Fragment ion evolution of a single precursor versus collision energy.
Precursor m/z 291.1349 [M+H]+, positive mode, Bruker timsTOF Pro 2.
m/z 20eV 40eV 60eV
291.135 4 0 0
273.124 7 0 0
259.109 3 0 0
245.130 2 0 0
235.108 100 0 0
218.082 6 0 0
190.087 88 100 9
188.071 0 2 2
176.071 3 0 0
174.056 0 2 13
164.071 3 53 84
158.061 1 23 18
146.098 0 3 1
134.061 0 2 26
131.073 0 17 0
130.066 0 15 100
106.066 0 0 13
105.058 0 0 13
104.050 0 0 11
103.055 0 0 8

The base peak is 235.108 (C12H15N2O3+) when the collision energy is low and 130.066 (C9H8N+) when it is high.
Note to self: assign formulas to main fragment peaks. 235.108 C12H15N2O3+; 190.087 C11H12NO2+; 174.056 C10H8NO2+; 164.071 C9H10NO2+; 158.061 C10H8NO+; 134.061 C8H8NO+; 131.073 C9H9N+; 130.066 C9H8N+. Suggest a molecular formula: C15H18N2O4. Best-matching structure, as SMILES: CCC(=O)NC1CCc2cc(C(=O)OC)ccc2NC1=O.
